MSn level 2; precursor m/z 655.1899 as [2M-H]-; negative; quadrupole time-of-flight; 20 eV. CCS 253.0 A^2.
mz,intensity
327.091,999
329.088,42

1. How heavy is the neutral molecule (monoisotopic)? 328.0990
2. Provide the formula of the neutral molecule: C15H18ClFN2O3
